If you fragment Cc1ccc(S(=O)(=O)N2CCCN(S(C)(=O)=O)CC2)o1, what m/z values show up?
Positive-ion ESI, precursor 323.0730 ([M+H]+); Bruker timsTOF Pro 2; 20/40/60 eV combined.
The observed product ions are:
major, above 30% of base peak:
98.0845 [C5H10N2+], 99.0924 [C5H11N2+], 163.0543 [C5H11N2O2S+], 177.0700 [C6H13N2O2S+], 241.0313 [C6H13N2O4S2+]
moderate, 5-30%:
70.0659 [C4H8N+], 97.0291, 97.0766 [C5H9N2+], 122.0282 [C3H8NO2S+], 144.9962 [C5H5O3S+], 179.0657, 225.0366 [C6H13N2O3S2+], 243.0275, 259.1115, 323.0736 [C11H19N2O5S2+]
minor, below 5%:
69.0452
